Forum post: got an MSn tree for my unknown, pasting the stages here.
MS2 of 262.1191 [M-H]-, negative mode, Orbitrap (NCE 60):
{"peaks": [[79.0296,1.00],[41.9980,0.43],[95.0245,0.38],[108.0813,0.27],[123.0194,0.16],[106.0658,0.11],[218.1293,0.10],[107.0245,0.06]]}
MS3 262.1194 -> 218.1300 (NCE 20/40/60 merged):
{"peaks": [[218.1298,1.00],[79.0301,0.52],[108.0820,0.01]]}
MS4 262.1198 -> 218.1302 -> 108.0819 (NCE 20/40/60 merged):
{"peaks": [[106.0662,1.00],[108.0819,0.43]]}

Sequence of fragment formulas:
C13H16N3O3- -(CO2)-> C12H16N3O- -(C5H6N2O)-> C7H10N-
Formula: C13H17N3O3
Smiles: O=C(NC(C(=O)O)C1CCCCC1)c1cnccn1
